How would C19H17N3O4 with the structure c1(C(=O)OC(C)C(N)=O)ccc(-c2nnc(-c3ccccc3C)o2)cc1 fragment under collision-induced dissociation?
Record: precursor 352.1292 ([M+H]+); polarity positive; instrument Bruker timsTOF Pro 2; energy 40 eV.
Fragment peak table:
strong (>30%): 91.0545 [C7H7+] 119.0498 [C8H7O+] 238.0871 281.0929 [C16H13N2O3+]
medium (5-30%): 118.0653 149.0243 263.0819 [C16H11N2O2+]
weak (<5%): 121.0291 [C7H5O2+] 148.0405 [C8H6NO2+] 178.0779 179.0857 194.0960
Ion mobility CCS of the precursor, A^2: 192.7
